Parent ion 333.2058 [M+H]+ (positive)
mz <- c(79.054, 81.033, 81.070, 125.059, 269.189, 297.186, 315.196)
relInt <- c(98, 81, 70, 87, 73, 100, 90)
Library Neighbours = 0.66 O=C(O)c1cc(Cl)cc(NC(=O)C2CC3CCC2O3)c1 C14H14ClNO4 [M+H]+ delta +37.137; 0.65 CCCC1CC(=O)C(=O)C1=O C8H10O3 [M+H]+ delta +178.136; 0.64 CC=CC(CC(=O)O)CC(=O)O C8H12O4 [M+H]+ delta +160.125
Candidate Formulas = C20H28O4 (-0.7 ppm), C13H28N6O2S (-2.8 ppm), C17H29FO5 (-4.2 ppm); 14 CHNOPSFCl formulas within 5 ppm
Formula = C20H28O4
Class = Prenol lipids / Diterpenoids
Np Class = Terpenoids / Diterpenoids
Smiles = C(CC1(C)C(C)CC(O)C2(C)C(C(=O)O)=CCCC12)c1ccoc1
Name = 5-[2-(FURAN-3-YL)ETHYL]-8-HYDROXY-5,6,8A-TRIMETHYL-3,4,4A,6,7,8-HEXAHYDRONAPHTHALENE-1-CARBOXYLIC ACID
Reported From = Duranta erecta, Dodonaea viscosa
Instrument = Orbitrap ID-X
Collision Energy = stepped or merged NCE 20/30/60
